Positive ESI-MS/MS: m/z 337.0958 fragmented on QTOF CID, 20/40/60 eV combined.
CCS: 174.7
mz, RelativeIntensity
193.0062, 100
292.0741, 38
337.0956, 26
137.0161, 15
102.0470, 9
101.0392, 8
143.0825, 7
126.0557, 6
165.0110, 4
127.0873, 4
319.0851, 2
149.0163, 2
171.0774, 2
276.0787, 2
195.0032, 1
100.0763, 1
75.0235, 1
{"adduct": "[M+H]+", "neutral_mass": "336.0877", "formula": "C16H17ClN2O4", "fragments": "292.0741 C15H15ClNO3+, 193.0062 C10H6ClO2+, 137.0161 C8H6Cl+", "smiles": "Cc1c(C(=O)N2CCCC(O)(C(N)=O)C2)oc2c(Cl)cccc12"}
